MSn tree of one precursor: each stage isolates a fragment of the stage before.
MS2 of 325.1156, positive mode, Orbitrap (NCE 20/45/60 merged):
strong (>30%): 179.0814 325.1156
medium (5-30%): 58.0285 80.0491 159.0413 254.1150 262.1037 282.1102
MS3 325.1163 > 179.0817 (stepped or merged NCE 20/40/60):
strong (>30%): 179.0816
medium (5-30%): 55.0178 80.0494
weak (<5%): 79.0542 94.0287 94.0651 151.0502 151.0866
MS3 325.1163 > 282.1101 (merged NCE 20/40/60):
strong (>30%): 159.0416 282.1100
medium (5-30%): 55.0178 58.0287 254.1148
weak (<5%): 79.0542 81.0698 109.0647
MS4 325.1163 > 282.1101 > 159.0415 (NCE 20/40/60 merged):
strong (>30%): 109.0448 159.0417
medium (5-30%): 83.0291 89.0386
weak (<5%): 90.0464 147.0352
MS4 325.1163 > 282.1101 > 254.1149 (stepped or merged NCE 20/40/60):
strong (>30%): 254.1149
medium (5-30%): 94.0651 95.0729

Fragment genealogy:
C16H16F3N2O2+ -(C7H5F3)-> C9H11N2O2+
C16H16F3N2O2+ -(CHNO)-> C15H15F3NO+ -(C7H9NO)-> C8H6F3+
C16H16F3N2O2+ -(CHNO)-> C15H15F3NO+ -(CO)-> C14H15F3N+
- Precursor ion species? [M+H]+
- Chemical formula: C16H15F3N2O2
- What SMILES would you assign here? CN1C(=O)NC(c2cccc(C(F)(F)F)c2)C2=C1CCCC2=O
